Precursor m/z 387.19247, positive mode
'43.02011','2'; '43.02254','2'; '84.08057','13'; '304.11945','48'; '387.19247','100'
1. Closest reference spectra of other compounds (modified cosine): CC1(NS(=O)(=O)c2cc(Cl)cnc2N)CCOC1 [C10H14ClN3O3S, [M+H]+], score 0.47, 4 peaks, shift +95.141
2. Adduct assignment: [M+H]+
3. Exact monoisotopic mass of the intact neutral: 386.1855
4. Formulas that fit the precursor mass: C22H22N6O (-0.8 ppm), C12H28F2N8S2 (+1.4 ppm), C20H31ClO5 (-2.1 ppm); 42 CHNOPSFCl formulas within 5 ppm
5. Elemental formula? C22H22N6O
6. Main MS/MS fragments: 304.11945 C17H14N5O+, 84.08057 C5H10N+
7. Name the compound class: Benzene and substituted derivatives / Diphenylethers
8. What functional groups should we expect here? secondary amine; benzene ring; piperidine; pyrazole; pyrimidine
9. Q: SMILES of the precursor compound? Nc1ncnc2c1c(-c1ccc(Oc3ccccc3)cc1)nn2C1CCCNC1
10. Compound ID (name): Btk inhibitor 1
11. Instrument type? Orbitrap ID-X
12. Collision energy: 20% (normalized)
